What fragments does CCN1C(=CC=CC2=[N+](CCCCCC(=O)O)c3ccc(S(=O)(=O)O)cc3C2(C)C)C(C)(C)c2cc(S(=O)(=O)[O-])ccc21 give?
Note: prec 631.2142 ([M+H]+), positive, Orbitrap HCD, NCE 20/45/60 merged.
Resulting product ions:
strong (>30%): 69.0697 [C5H9+] 195.1044 252.0694 [C12H14NO3S+] 338.1066 [C16H20NO5S+] 631.2165 [C31H39N2O8S2+]
medium (5-30%): 180.0811 278.0862 292.0643 [C14H14NO4S+]
